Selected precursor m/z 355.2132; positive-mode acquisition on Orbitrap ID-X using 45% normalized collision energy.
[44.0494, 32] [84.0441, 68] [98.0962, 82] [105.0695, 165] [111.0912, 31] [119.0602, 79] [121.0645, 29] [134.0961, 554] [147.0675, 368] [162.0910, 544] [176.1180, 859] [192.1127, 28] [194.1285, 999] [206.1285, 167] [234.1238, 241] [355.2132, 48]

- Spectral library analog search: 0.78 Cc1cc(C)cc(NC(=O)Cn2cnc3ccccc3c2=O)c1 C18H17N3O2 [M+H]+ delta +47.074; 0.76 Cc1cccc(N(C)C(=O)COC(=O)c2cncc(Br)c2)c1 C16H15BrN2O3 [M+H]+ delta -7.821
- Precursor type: [M+H]+
- Monoisotopic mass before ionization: 354.2056
- State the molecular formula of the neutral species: C20H26N4O2
- What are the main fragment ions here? 234.1238 C12H16N3O2+, 194.1285 C10H16N3O+, 176.1180 C10H14N3+, 162.0910 C10H12NO+, 134.0961 C9H12N+
- What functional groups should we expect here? amide; benzene ring; piperidine; pyrimidine
- Propose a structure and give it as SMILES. Cc1cccc(N(C)C(=O)Cn2c(N3CCCCC3)nc(C)cc2=O)c1
- Proper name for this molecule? N-METHYL-2-[4-METHYL-6-OXO-2-(PIPERIDIN-1-YL)-1,6-DIHYDROPYRIMIDIN-1-YL]-N-(3-METHYLPHENYL)ACETAMIDE
